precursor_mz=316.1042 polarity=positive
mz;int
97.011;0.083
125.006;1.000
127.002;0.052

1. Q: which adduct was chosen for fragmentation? [M+H]+
2. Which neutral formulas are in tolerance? C12H15F2N5OS (+1.2 ppm), C14H21NO3S2 (+2.0 ppm), C13H18ClN3O4 (-5.3 ppm); 46 CHNOPSFCl formulas within 10 ppm
3. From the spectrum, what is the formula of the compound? C14H21NO3S2
4. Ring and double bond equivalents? 5
5. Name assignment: N-(2-methanesulfonylcyclohexyl)-N,4-dimethylthiophene-3-carboxamide
6. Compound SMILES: CS(=O)(=O)C1CCCCC1N(C)C(=O)c1cscc1C
7. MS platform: Bruker timsTOF Pro 2
8. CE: 40 eV
9. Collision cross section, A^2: 165.2
